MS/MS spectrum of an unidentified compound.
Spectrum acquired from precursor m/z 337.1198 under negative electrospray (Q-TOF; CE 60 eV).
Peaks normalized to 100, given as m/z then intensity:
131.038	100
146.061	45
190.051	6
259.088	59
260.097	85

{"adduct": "[M-H]-", "formula": "C19H18N2O4", "smiles": "COC(=O)c1ccc(C)c(NC(=O)c2ccc3c(c2)CCC(=O)N3)c1"}
